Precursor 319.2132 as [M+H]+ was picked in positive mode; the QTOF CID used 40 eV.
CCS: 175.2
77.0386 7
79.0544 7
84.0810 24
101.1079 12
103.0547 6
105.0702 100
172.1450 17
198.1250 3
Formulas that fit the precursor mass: C17H26N4O2 (+1.1 ppm), C12H26F4N4O (+5.2 ppm), C15H25F3N4 (+8.8 ppm), C17H31FO2S (+9.6 ppm); 14 CHNOPSFCl formulas within 10 ppm. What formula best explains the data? C17H26N4O2. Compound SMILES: CC(NC(N)=O)C(=O)NC1CCN(C(C)c2ccccc2)CC1. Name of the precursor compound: 2-(carbamoylamino)-N-[1-(1-phenylethyl)piperidin-4-yl]propanamide.
